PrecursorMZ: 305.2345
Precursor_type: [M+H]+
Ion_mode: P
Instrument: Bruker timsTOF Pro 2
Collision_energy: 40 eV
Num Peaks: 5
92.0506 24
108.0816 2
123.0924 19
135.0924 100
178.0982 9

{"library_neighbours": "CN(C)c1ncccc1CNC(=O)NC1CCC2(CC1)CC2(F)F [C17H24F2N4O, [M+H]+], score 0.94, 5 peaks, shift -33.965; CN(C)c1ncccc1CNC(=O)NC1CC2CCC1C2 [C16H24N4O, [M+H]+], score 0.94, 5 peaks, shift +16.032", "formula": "C17H28N4O", "fragments": "135.0924 C8H11N2+, 123.0924 C7H11N2+, 92.0506 C6H6N+", "smiles": "CC(C)N(CC1CCC1)C(=O)NCc1cccnc1N(C)C"}
